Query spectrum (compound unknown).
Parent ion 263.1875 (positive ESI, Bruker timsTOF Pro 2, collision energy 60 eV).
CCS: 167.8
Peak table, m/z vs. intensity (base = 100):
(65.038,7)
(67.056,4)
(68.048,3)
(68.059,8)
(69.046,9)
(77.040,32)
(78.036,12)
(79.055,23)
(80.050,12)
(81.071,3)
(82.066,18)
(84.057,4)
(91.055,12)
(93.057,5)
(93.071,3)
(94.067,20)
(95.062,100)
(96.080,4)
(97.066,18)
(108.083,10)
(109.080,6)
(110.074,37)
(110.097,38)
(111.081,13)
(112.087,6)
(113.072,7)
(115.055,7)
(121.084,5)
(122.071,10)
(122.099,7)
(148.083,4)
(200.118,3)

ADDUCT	[M+H]+
FORMULA	C14H22N4O
SMILES	Cc1n[nH]c(C)c1NC(=O)C1CC1C1CCNCC1
